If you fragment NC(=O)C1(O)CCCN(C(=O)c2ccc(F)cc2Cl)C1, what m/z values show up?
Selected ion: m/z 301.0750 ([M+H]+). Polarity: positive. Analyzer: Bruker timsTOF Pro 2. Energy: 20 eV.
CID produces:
large: 156.9860 [C7H3ClFO+]	256.0543 [C12H12ClFNO2+]	301.0758 [C13H15ClFN2O3+]
medium: 127.0873 [C6H11N2O+]
small: 84.0811 [C5H10N+]	283.0643 [C13H13ClFN2O2+]
